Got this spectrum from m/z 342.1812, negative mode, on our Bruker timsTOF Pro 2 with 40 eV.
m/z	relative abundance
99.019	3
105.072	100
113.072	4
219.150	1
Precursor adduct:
[M-H]-
Assigned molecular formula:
C19H25N3O3
Q: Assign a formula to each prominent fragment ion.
113.072 C5H9N2O-; 105.072 C8H9-; 99.019 C3H3N2O2-
Compound:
2-({[(furan-2-yl)methyl]carbamoyl}amino)-N-[2-methyl-1-(2-methylphenyl)propan-2-yl]acetamide
Can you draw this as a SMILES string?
Cc1ccccc1CC(C)(C)NC(=O)CNC(=O)NCc1ccco1
